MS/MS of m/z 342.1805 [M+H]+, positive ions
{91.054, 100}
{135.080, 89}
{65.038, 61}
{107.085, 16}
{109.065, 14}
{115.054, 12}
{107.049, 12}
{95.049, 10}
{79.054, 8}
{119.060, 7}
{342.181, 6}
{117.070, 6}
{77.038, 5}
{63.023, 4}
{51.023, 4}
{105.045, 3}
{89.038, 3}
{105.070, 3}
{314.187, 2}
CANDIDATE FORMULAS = C15H27F3NO2P (+0.2 ppm), C16H27ClF3NO (-0.3 ppm), C19H23N3O3 (-2.1 ppm), C12H28FN5OS2 (+3.8 ppm), C14H26F3N3OS (-4.8 ppm); 21 CHNOPSFCl formulas within 5 ppm
FORMULA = C19H23N3O3
PRECURSOR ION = C19H24N3O3+
FRAGMENTS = 135.080 C9H11O+; 109.065 C7H9O+; 107.085 C8H11+; 91.054 C7H7+; 65.038 C5H5+
SMILES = CCOc1ccccc1CN1CCN(c2ccnc(OC)c2)C(=O)C1
NAME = 4-[(2-Ethoxyphenyl)methyl]-1-(2-methoxypyridin-4-yl)piperazin-2-one
INSTRUMENT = Orbitrap ID-X, MSn scans merged into one pseudo-MS2
COLLISION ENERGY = merged NCE 20/30/40/60
